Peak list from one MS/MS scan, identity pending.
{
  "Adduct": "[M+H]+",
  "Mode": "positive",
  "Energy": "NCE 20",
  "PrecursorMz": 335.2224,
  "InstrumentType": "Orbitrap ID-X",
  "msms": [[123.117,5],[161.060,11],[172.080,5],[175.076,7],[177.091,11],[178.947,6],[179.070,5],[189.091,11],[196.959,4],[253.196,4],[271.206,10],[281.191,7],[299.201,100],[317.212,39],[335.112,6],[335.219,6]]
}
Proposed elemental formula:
C20H30O4
What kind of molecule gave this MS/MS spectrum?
Organoheterocyclic compounds > Naphthofurans
Annotation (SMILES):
CC1C2=CC(=O)OC2(O)CC2C1CCC1C(C)(C)CCC(O)C21C
